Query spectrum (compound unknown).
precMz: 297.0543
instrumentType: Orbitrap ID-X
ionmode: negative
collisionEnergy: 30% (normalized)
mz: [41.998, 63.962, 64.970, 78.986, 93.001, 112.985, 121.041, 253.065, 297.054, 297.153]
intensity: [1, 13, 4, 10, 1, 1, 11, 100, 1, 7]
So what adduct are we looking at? [M-H]-
Proposed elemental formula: C12H14N2O5S
What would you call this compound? 5-[(1,1-dioxo-1lambda6-thian-3-yl)carbamoyl]pyridine-2-carboxylic acid
Enter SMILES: O=C(NC1CCCS(=O)(=O)C1)c1ccc(C(=O)O)nc1
